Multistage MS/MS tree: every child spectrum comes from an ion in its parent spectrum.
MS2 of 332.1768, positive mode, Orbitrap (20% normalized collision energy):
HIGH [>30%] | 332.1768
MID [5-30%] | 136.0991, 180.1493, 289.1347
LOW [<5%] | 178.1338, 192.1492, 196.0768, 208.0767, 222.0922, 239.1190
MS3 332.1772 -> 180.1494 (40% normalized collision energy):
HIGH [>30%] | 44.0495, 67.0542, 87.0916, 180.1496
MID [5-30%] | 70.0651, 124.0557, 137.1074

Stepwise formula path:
C18H23FN3O2+ -(C8H5FO2)-> C10H18N3+
How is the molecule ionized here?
[M+H]+
What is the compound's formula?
C18H22FN3O2
Putative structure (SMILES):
N#CC1CCC(N2CCN(C(=O)COc3ccc(F)cc3)CC2)C1
